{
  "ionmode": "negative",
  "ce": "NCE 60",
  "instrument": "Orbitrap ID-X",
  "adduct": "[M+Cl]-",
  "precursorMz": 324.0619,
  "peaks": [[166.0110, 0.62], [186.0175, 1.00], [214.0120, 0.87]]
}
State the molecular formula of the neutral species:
C13H14F3NO3
Connectivity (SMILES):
CC(C)(C)OC(=O)Nc1cc(C=O)cc(C(F)(F)F)c1
